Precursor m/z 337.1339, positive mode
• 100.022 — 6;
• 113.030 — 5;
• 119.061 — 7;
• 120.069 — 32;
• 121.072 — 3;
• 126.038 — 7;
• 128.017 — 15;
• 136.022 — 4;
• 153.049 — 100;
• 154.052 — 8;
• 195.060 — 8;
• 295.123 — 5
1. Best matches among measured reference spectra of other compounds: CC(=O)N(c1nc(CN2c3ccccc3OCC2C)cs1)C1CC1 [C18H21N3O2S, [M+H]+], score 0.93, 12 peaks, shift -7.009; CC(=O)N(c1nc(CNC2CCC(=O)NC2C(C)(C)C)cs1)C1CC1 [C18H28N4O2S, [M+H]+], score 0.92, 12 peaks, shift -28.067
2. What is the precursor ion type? [M+H]+
3. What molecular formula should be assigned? C15H20N4O3S
4. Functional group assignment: amide; thiazole
5. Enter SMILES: O=c1onc(C(C)(C)C)n1Cc1csc(N(C(C)=O)C2CC2)n1
6. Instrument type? Bruker timsTOF Pro 2
7. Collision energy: 40 eV
8. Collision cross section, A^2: 175.4
